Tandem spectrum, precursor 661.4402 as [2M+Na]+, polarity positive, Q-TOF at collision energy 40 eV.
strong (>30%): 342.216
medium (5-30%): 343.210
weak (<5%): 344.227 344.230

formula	C18H29N3O2
fragments	342.216 C18H29N3NaO2+
